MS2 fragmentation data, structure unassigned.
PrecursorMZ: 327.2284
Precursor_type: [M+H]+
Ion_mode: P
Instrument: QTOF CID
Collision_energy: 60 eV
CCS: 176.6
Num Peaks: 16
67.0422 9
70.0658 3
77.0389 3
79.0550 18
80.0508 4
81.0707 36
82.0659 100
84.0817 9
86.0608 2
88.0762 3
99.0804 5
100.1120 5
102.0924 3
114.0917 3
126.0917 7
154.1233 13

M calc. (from [M+H]+): 327.2284 - 1.0073 = 326.2211 Da
Got 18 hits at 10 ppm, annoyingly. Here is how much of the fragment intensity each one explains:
C17H30N2O4 +1.7 ppm, 17%
C15H27FN6O -5.9 ppm, 18%
C13H26N8O2 +10.0 ppm, 17%
C17H30N2O4 and C15H27FN6O tie on the fragments. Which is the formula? C17H30N2O4 (+1.7 ppm, RDBE 4).
Given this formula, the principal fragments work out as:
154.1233 C9H16NO+, loss of C8H15NO3
126.0917 C7H12NO+, loss of C10H19NO3
100.1120 C6H14N+, loss of C11H17NO4
99.0804 C6H11O+, loss of C11H20N2O3
84.0817 C5H10N+, loss of C12H21NO4
82.0659 C5H8N+, loss of C12H23NO4
81.0707 C6H9+, loss of C11H22N2O4
79.0550 C6H7+, loss of C11H24N2O4
67.0422 C4H5N+, loss of C13H26NO4
Product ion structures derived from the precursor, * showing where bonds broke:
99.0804 *CC1CCCCO1
84.0817 *CC1(*)CCNC1
82.0659 *CC1(*)CCNC1
67.0422 *C1(*)CCNC1
Assigned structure CC1CN(C(=O)C(C)OCC2CCCCO2)CC2(CCNC2)O1; molecular formula C17H30N2O4.
